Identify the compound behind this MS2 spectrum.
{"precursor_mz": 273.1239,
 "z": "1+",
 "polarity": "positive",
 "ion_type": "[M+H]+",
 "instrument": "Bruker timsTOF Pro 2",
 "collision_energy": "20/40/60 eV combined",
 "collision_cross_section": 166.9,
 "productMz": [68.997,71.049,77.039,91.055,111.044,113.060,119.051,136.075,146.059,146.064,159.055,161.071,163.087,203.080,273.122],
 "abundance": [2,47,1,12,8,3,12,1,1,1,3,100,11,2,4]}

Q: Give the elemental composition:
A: C15H16N2O3
Q: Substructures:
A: benzene ring
Q: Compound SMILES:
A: c1cc2c(cc1-c1noc(CC3CCCO3)n1)CCO2
Q: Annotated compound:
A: 3-(2,3-dihydro-1-benzofuran-5-yl)-5-[(oxolan-2-yl)methyl]-1,2,4-oxadiazole
